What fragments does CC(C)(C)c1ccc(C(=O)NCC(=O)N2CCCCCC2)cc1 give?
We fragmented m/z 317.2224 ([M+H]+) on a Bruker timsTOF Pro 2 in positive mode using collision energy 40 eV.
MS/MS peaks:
Major, 30-100%: 161.0971 [C11H13O+]
Moderate, 5-30%: 100.1125 [C6H14N+] 146.0734 [C10H10O+]
Minor, 0-5%: 91.0547 98.0968 [C6H12N+] 105.0705 118.0781 [C9H10+] 133.1017 [C10H13+]
